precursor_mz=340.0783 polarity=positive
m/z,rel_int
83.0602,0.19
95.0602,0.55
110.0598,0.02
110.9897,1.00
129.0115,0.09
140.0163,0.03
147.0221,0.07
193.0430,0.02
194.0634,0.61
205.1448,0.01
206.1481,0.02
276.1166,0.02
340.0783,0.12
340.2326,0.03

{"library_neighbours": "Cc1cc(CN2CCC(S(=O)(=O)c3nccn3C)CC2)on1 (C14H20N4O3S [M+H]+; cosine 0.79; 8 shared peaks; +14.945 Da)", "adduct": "[M+H]+", "neutral_mass": "339.0711", "candidate_formulas": "C14H17N3O3S2 (-0.3 ppm), C14H14F5NOS (-1.8 ppm), C10H21F3NO2PS2 (+2.0 ppm), C22H13NOS (-2.2 ppm), C11H18FN3O4S2 (-3.7 ppm); 47 CHNOPSFCl formulas within 5 ppm", "formula": "C14H17N3O3S2", "smiles": "Cn1ccnc1S(=O)(=O)C1CCN(C(=O)c2ccsc2)CC1", "instrument": "Orbitrap ID-X", "collision_energy": "NCE 30%"}
